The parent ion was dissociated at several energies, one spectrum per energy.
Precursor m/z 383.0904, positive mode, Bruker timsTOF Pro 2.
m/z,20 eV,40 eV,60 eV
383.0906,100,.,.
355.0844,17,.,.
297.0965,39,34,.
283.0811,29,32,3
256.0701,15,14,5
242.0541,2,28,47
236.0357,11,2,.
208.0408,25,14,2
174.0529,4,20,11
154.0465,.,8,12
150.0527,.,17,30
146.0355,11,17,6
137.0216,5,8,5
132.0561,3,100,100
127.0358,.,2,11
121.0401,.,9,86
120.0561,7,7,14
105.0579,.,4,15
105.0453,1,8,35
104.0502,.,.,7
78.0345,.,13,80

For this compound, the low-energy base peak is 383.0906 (C15H14F3N6OS+) and the high-energy base peak is 132.0561 (C7H6N3+).
{"adduct": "[M+H]+", "fragments": "297.0965 C13H12F3N4O+, 283.0811 C12H10F3N4O+, 256.0701 C11H9F3N3O+, 242.0541 C10H7F3N3O+, 150.0527 C6H7F3N+, 146.0355 C7H4N3O+, 132.0561 C7H6N3+, 120.0561 C6H6N3+", "formula": "C15H13F3N6OS", "smiles": "FC(F)(F)C1(c2nc(-c3cccnc3)no2)CCN(Cc2cnns2)C1"}
